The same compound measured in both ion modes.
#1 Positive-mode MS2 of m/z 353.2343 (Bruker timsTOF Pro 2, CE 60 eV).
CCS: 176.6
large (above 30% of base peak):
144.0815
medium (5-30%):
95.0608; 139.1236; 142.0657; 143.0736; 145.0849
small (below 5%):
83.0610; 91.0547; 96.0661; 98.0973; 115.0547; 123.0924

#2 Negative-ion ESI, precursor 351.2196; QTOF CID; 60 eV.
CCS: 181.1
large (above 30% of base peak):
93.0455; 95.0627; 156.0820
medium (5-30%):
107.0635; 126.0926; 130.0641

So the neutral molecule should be 352.2270 from 353.2343 as [M+H]+; 352.2269 from 351.2196 as [M-H]-.
Formula: C21H28N4O
Fragments: from the [M+H]+ precursor, 144.0815 C10H10N+; 143.0736 C10H9N+; 142.0657 C10H8N+; 139.1236 C8H15N2+; 95.0608 C5H7N2+
Name: 3-(7-methyl-1H-indol-3-yl)-N-[3-methyl-2-(1-methyl-1H-pyrazol-5-yl)butyl]propanamide
Smiles: Cc1cccc2c(CCC(=O)NCC(c3ccnn3C)C(C)C)c[nH]c12
